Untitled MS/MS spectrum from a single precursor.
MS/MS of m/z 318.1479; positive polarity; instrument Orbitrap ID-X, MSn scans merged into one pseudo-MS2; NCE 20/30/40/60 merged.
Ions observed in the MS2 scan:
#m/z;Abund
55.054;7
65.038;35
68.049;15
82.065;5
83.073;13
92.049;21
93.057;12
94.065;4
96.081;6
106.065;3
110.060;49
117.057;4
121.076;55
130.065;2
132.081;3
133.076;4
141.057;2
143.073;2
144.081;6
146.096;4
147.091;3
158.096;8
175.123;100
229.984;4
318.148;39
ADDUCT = [M+H]+
NEUTRAL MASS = 317.1407
PRECURSOR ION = C16H21ClN5+
FRAGMENTS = 175.123 C11H15N2+, 121.076 C7H9N2+, 92.049 C6H6N+, 68.049 C4H6N+, 65.038 C5H5+
FORMULA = C16H20ClN5
RDBE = 9
GROUPS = tertiary amine, pyridine, piperidine, pyrimidine, aryl chloride
NAME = 5-chloro-N-methyl-N-{1-[(pyridin-2-yl)methyl]piperidin-4-yl}pyrimidin-2-amine
SMILES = CN(c1ncc(Cl)cn1)C1CCN(Cc2ccccn2)CC1
